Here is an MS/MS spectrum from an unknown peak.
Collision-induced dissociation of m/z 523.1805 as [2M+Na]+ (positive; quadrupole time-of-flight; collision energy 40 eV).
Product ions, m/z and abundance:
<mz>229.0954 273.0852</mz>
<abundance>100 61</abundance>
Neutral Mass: 250.0954
Precursor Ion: C24H28N4NaO8+
Formula: C12H14N2O4
Smiles: O=C(NCC1CCCO1)c1ccnc(C(=O)O)c1
